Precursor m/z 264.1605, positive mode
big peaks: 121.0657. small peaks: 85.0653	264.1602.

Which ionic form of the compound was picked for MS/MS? [M+H]+
What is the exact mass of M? 263.1521
Possible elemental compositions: C12H22FNO4 (-0.2 ppm), C8H21N7OS (+1.5 ppm), C15H21NO3 (+4.1 ppm), C10H22ClN5O (+7.4 ppm); 10 CHNOPSFCl formulas within 10 ppm
Elemental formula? C15H21NO3
The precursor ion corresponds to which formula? C15H22NO3+
Hallmark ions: 121.0657 = methoxybenzyl
What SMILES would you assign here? COc1ccc(CN(C)C(=O)C2OCCC2C)cc1
Instrument: Bruker timsTOF Pro 2
Collision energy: 20 eV
